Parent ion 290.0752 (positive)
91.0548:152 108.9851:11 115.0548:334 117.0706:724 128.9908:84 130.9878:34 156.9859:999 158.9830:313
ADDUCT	[M+H-H2O]+
CANDIDATE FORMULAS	C7H17ClF2N5O2P (+2.7 ppm), C16H15ClFNO2 (+3.1 ppm), C10H17ClF3NO4 (-4.3 ppm), C18H14NO2P (+7.4 ppm); 53 CHNOPSFCl formulas within 10 ppm
FORMULA	C16H15ClFNO2
SMILES	O=C(NCC(O)Cc1ccccc1)c1c(F)cccc1Cl
INSTRUMENT	Bruker timsTOF Pro 2
COLLISION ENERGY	40 eV
CCS	157.6
